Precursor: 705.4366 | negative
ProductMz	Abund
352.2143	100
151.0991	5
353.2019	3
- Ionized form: [2M-H]-
- Formula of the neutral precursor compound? C20H27N5O
- MS2 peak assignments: 352.2143 C20H26N5O-, 151.0991 C7H11N4-
- What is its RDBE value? 10
- 2D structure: c1cccc(CN2CCCC(C(=O)N3CCC(c4nnc[nH]4)CC3)C2)c1
- Instrument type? Bruker timsTOF Pro 2
- CE: 20/40/60 eV combined
- Collision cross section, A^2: 277.2
